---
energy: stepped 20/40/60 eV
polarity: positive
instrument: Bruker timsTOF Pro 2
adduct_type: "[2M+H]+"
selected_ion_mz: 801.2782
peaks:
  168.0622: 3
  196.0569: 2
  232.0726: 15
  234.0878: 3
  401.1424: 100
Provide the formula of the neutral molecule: C20H18F2N4O3. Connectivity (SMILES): Cc1c(C(=O)N2CCc3c(F)ccc(F)c3C2)cnc2c1c(=O)n(C)c(=O)n2C.
